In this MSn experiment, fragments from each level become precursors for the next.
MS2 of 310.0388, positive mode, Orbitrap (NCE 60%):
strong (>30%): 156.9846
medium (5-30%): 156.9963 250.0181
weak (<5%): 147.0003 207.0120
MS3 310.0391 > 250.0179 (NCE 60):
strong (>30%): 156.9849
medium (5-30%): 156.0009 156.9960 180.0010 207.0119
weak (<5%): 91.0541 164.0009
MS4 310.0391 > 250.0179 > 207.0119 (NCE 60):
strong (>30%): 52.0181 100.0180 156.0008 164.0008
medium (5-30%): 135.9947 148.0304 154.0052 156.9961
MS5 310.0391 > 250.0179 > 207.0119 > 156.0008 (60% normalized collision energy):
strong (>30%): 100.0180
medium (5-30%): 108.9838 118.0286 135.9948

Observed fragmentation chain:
C13H10ClFN3O3+ -(C2H4O2)-> C11H6ClFN3O+ -(CHNO)-> C10H5ClFN2+ -(C3HN)-> C7H4ClFN+
Adduct: [M+H]+
Formula: C13H9ClFN3O3
Smiles: COC(=O)c1nccnc1NC(=O)c1cc(Cl)ccc1F
